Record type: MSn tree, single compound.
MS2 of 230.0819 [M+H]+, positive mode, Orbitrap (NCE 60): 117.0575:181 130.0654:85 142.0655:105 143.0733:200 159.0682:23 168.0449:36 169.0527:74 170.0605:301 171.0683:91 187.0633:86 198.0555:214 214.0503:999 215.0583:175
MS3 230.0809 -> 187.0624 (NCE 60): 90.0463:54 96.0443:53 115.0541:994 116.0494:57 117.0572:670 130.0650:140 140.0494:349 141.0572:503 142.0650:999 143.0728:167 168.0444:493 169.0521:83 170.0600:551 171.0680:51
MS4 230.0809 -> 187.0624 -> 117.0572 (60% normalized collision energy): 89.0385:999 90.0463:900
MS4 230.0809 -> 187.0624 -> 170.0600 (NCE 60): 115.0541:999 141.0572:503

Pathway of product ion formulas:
C13H12NO3+ -(C2H3O)-> C11H9NO2+ -(HO)-> C11H8NO+
FORMULA	C13H11NO3
SMILES	c1(OC)ccc(C(=O)O)cc1-c1ccccn1
